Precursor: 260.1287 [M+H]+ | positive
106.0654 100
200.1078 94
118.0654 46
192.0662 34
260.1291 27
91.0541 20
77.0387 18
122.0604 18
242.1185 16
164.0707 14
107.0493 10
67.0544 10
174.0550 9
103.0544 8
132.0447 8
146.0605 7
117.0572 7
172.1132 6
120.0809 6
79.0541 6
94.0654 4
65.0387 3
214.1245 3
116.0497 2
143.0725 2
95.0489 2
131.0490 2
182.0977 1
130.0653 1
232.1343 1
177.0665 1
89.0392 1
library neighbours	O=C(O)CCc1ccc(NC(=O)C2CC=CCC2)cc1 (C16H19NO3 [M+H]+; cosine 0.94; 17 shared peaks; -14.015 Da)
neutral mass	259.1208
candidate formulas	C10H20F3NOS (-1.3 ppm), C15H17NO3 (+2.2 ppm), C9H18N5O2P (+6.2 ppm), C13H14FN5 (-7.3 ppm), C8H14FN7O2 (+8.2 ppm); 13 CHNOPSFCl formulas within 10 ppm
formula	C15H17NO3
groups	carboxylic acid; amide; benzene ring
smiles	O=C(O)CCc1ccc(NC(=O)C2CC=CC2)cc1
instrument	Bruker timsTOF Pro 2
collision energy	20/40/60 eV combined
ccs	163.8
